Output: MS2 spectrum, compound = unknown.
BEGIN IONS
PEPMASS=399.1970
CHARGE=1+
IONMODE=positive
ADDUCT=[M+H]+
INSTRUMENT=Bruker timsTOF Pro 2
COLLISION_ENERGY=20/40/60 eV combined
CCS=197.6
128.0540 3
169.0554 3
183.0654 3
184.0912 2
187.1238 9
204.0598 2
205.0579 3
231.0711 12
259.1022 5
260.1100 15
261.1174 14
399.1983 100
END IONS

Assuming [M+H]+, subtracting the adduct gives 399.1970 - 1.0073 = 398.1897 Da for the neutral.
Accurate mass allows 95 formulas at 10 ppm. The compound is C20H26N6OS (+2.1 ppm, 11 rings plus double bonds).
Product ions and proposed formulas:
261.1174 C13H17N4S+, loss of C7H10N2O
259.1022 C13H15N4S+, loss of C7H12N2O
231.0711 C11H11N4S+, loss of C9H16N2O
183.0654 C10H7N4+, loss of C10H20N2OS
Annotated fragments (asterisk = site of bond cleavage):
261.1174 *Sc1nnc(N2CCCCC2)n1-c1ccccc1
259.1022 *Sc1nnc(N2CCCCC2)n1-c1ccccc1
Spectrum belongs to 1-[5-({[5-(2-methylpropyl)-1,2,4-oxadiazol-3-yl]methyl}sulfanyl)-4-phenyl-4H-1,2,4-triazol-3-yl]piperidine (C20H26N6OS); structure given as S(Cc1noc(CC(C)C)n1)c1nnc(N2CCCCC2)n1-c1ccccc1.
